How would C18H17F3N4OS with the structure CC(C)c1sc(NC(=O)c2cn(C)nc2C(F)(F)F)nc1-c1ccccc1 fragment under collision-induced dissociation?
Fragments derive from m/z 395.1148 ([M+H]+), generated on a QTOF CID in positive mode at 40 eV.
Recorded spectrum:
+++, over 30%: 177.028
++, 5 to 30%: 269.084 355.103
+, up to 5%: 87.027 128.063 134.036 154.042 175.058 219.096 377.105
Ion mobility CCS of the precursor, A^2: 191.1
